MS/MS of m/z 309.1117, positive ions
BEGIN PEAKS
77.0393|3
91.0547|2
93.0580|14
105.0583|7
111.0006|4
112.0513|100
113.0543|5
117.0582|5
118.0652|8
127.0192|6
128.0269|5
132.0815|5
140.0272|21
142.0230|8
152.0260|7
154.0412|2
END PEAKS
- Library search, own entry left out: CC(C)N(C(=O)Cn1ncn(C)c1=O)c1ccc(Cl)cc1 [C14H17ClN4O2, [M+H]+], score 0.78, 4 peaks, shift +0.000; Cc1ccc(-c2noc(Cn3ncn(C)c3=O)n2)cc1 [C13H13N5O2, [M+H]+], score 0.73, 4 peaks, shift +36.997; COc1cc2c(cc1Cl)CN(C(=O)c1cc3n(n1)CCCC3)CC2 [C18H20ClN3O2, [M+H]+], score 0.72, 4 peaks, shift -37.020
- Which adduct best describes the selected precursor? [M+H]+
- Formula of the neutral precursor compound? C14H17ClN4O2
- functional_groups: amide, benzene ring, aryl chloride
- Connectivity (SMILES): n1(C)cnn(CC(=O)N(CCC)c2ccc(Cl)cc2)c1=O
- Instrument: Bruker timsTOF Pro 2
- Energy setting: 60 eV
- Collision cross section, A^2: 170.4
